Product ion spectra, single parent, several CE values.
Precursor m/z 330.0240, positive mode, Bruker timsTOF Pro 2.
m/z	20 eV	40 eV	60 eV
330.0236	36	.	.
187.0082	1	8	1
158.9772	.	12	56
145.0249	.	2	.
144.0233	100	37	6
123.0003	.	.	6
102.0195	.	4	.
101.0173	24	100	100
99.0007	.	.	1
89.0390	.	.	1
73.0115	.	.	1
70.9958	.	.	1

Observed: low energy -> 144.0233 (C4H6N3OS+) base peak; high energy -> 101.0173 (C3H5N2S+) base peak.
- Which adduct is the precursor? [M+H]+
- Peak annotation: 144.0233 C4H6N3OS+, 101.0173 C3H5N2S+
- Provide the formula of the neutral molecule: C13H13Cl2N3OS
- 2D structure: Cc1nnsc1C(=O)NC(C)(C)c1ccc(Cl)c(Cl)c1
